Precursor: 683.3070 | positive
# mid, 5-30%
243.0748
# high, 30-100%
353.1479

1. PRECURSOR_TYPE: [2M+Na]+
2. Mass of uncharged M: 330.1580
3. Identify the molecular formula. C18H22N2O4
4. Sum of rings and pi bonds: 9
5. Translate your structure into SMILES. c1(N(CCC(=O)OC)C(=O)CC2CCCC2)nc2ccccc2o1
6. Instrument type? Bruker timsTOF Pro 2
7. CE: 20/40/60 eV combined
8. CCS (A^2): 270.4
